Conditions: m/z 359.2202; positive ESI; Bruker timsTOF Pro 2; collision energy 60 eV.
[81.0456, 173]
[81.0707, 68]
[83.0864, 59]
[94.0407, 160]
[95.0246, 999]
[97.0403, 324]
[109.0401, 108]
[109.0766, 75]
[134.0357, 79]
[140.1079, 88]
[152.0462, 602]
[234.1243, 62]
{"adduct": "[M+H]+", "neutral_mass": "358.2117", "formula": "C18H26N6O2", "fragments": "152.0462 C6H6N3O2+, 140.1079 C8H14NO+, 134.0357 C6H4N3O+, 109.0401 C5H5N2O+, 97.0403 C4H5N2O+, 95.0246 C4H3N2O+, 94.0407 C4H4N3+, 81.0456 C4H5N2+", "smiles": "CCc1nn(C)cc1NC(=O)c1cnn(CC(=O)NC2CCCCC2)c1"}
